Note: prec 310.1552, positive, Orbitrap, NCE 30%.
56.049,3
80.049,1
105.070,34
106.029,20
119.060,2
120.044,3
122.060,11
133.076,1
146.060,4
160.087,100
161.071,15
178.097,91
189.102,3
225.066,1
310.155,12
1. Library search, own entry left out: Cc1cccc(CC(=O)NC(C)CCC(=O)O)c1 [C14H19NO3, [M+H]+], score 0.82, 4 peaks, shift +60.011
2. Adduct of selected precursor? [M+H]+
3. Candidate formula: C18H19N3O2
4. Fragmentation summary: 178.097 C9H12N3O+; 160.087 C9H10N3+; 105.070 C8H9+
5. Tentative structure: CC1=NN(C(=O)Cc2ccc(C)cc2)C(O)(c2cccnc2)C1
